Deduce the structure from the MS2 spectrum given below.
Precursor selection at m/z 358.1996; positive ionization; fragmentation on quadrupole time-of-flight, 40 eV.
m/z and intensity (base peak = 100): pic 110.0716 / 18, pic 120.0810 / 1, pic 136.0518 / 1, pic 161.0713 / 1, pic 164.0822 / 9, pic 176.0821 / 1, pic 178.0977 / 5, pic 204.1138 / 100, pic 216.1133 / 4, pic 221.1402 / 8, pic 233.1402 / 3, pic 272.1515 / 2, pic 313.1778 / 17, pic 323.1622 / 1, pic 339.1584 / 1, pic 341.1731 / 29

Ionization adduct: [M+H]+
Give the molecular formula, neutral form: C17H23N7O2
Proposed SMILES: Cn1cc(N2CCC(N3CCCC(c4cc(C(N)=O)[nH]n4)C3)C2=O)cn1
